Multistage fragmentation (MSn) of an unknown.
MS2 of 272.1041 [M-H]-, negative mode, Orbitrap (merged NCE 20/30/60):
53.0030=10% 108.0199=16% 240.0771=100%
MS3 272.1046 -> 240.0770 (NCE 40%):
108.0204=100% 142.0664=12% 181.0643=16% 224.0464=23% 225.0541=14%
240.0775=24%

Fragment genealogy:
C14H14N3O3- -(CH4O)-> C13H10N3O2-
1. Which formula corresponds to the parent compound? C14H15N3O3
2. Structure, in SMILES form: COC(=O)c1[nH]ncc1NC(=O)C(C)c1ccccc1
3. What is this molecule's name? methyl 4-[(2S)-2-phenylpropanamido]-1H-pyrazole-3-carboxylate
